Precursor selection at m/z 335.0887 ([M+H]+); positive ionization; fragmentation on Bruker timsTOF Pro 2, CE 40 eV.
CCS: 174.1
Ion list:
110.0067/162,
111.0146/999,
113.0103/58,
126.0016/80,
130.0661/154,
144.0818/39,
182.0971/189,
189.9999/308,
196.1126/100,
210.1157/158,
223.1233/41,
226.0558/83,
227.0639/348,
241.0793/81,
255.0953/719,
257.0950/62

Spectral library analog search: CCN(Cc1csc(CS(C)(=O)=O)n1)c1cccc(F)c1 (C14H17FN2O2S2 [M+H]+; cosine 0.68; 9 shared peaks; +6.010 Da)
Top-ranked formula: C16H18N2O2S2
Connectivity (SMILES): C#Cc1cccc(N(CC)Cc2csc(CS(C)(=O)=O)n2)c1
Which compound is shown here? N-ethyl-3-ethynyl-N-{[2-(methanesulfonylmethyl)-1,3-thiazol-4-yl]methyl}aniline
